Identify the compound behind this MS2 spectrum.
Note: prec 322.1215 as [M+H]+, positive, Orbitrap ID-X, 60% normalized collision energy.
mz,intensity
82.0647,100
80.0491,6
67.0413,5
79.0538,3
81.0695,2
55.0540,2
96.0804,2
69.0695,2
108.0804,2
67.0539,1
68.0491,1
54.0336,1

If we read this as [M+H]+, the neutral should be 322.1215 - 1.0073 = 321.1142 Da.
formula_candidates=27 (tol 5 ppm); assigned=C15H19N3O3S; error=-1.5 ppm; rdbe=8
Interpretation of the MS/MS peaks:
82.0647 C5H8N+, loss of C10H12N2O3S
67.0413 C4H5N+, loss of C11H15N2O3S
Observed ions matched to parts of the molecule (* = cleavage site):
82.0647 *CC1CCNC1
With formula C15H19N3O3S, the structure that explains the spectrum is CS(=O)(=O)c1ccc(-c2noc(CCC3CCNC3)n2)cc1.
Stereochemistry: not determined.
